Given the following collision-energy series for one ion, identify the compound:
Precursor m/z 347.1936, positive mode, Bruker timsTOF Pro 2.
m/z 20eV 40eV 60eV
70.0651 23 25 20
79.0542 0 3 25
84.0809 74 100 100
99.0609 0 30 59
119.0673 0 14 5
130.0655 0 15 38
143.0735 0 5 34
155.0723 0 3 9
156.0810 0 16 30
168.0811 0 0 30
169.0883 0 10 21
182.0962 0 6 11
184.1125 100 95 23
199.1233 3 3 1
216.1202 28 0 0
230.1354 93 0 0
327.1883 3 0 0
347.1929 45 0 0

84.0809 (C5H10N+) becomes the base peak at high energy, while 184.1125 (C13H14N+) holds that role at low energy.
What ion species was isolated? [M+H]+. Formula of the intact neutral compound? C20H24F2N2O. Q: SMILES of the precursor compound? O=C(C1CCCC(F)(F)C1)N1CCCCC1c1cc2ccccc2[nH]1. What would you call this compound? 2-[1-(3,3-difluorocyclohexanecarbonyl)piperidin-2-yl]-1H-indole.
